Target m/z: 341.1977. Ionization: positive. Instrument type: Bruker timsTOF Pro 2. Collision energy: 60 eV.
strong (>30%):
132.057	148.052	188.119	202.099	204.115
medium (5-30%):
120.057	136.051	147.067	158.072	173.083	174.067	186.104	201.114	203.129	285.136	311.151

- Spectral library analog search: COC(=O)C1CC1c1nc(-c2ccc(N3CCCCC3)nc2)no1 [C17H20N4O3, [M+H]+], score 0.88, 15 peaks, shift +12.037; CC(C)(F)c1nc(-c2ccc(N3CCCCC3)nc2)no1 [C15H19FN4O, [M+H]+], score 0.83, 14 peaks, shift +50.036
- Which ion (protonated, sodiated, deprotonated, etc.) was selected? [M+H]+
- Deduce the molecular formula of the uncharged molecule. C19H24N4O2
- Annotated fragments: 202.099 C11H12N3O+; 148.052 C7H6N3O+; 132.057 C7H6N3+
- Index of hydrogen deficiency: 10
- Resolved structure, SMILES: c1cc(N2CCCCC2)ncc1-c1noc(C2CC23CCOCC3)n1
